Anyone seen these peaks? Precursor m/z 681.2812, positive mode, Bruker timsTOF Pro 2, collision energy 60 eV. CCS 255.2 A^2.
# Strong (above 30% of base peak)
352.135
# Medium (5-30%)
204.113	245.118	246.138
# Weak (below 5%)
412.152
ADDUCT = [2M+Na]+
FORMULA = C16H24FNO3S
FRAGMENTS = 352.135 C16H24FNNaO3S+
GROUPS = amide, sulfone, benzene ring, aryl fluoride
SMILES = CC(C)S(=O)(=O)CC(=O)NC(c1cccc(F)c1)C(C)(C)C
